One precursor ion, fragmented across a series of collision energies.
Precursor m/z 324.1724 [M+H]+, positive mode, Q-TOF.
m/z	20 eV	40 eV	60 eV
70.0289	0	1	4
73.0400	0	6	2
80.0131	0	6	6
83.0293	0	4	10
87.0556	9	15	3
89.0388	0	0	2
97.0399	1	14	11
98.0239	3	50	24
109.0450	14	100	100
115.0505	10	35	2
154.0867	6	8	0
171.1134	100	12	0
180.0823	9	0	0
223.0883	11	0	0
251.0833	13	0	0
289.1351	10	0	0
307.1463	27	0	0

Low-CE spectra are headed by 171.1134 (C8H15N2O2+); high-CE spectra are headed by 109.0450 (C7H6F+).
Question: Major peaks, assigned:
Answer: 307.1463 C16H20FN2O3+, 289.1351 C16H18FN2O2+, 251.0833 C12H12FN2O3+, 223.0883 C11H12FN2O2+, 171.1134 C8H15N2O2+, 115.0505 C4H7N2O2+, 109.0450 C7H6F+, 98.0239 C4H4NO2+
Question: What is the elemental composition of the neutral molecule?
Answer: C16H22FN3O3
Question: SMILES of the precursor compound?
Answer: Fc1cccc(CC(=O)NC(CC(N)=O)C(=O)NC(C)CC)c1
